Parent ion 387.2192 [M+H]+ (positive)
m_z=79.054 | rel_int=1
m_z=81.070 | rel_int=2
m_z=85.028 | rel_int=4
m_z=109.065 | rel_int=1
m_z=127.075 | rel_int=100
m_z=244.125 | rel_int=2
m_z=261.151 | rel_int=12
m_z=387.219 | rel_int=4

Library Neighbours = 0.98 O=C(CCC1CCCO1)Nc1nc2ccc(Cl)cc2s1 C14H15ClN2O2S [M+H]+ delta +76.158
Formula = C21H27FN4O2
Precursor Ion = C21H28FN4O2+
Rdbe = 10
Smiles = Fc1cc(C#N)cnc1N1CCC(C2(NC(=O)CCC3CCCO3)CC2)CC1
Instrument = Orbitrap ID-X
Collision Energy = NCE 20
